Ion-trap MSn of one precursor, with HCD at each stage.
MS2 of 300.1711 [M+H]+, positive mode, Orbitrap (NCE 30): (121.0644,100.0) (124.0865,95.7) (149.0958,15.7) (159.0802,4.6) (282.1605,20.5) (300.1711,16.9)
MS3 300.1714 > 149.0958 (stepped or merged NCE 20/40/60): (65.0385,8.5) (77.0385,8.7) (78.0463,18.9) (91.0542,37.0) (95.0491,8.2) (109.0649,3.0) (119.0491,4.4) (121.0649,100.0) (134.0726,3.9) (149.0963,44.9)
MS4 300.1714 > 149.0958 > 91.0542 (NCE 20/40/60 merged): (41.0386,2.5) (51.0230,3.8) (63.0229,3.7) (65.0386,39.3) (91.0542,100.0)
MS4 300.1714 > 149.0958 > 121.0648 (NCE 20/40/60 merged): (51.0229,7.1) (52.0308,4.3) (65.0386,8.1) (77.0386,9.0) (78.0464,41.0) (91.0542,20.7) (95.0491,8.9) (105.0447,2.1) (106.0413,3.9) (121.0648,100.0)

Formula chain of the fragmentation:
C17H22N3O2+ -(C7H9N3O)-> C10H13O+ -(C3H6O)-> C7H7+
C17H22N3O2+ -(C7H9N3O)-> C10H13O+ -(C2H4)-> C8H9O+
FORMULA: C17H21N3O2
SMILES: COc1ccc(CC(C)C(=O)Nc2cc(C3CC3)[nH]n2)cc1
